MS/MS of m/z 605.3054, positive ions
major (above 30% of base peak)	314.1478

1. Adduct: [2M+Na]+
2. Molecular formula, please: C15H21N3O3
3. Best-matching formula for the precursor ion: C30H42N6NaO6+
4. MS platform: Bruker timsTOF Pro 2
5. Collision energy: 20/40/60 eV combined
6. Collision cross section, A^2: 256.1
